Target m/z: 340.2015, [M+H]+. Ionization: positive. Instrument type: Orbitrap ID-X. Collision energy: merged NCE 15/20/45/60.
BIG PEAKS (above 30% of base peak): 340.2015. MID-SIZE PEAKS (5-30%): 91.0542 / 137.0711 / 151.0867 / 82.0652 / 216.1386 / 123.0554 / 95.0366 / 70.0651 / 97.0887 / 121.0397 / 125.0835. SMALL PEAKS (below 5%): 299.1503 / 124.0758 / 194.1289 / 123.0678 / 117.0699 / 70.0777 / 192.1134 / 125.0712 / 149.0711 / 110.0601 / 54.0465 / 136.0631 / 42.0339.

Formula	C20H25N3O2
Groups	amide; methoxy; aniline nitrogen; benzene ring; pyridine; piperazine
Smiles	O=C(C(C)Cc1ccccc1)N1CCN(c2ccncc2OC)CC1
